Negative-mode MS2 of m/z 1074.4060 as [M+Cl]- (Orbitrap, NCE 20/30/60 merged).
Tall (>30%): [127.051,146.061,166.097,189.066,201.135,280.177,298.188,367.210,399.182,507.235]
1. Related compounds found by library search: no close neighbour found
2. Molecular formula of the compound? C46H65N13O11S2
3. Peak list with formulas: 201.135 C8H17N4O2-
4. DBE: 21
5. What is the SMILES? NCCCCC(NC(=O)C1CCCN1C(=O)C1CSSCC(N)C(=O)NC(Cc2ccccc2)C(=O)NC(Cc2ccccc2)C(=O)NC(CCC(N)=O)C(=O)NC(CC(N)=O)C(=O)N1)C(=O)NCC(N)=O
6. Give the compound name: Felypressin
